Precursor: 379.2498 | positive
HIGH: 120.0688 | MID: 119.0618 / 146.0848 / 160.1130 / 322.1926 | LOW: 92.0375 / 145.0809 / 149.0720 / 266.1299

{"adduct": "[M+H]+", "candidate_formulas": "C20H39FOS2 (-0.3 ppm), C23H30N4O (+1.5 ppm), C15H31F5N4O (+1.9 ppm), C20H34N4OS (-7.4 ppm), C20H40ClO2P (-7.7 ppm); 29 CHNOPSFCl formulas within 10 ppm", "formula": "C23H30N4O", "fragments": "160.1130 C11H14N+, 146.0848 C9H10N2+, 120.0688 C7H8N2+", "smiles": "CN1CCN(c2cc(C(=O)N3CCc4cc(C(C)(C)C)ccc43)ccn2)CC1", "instrument": "Bruker timsTOF Pro 2", "collision_energy": "60 eV", "ccs": "207.3"}
